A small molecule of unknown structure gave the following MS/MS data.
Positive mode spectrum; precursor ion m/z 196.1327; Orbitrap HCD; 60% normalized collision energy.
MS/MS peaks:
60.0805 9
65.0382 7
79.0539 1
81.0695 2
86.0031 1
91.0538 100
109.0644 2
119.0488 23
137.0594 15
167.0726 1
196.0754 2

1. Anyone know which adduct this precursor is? [M]+
2. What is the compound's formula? C11H18NO2+
3. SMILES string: C[N+](C)(C)CCc1ccc(O)c(O)c1
4. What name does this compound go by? Coryneine
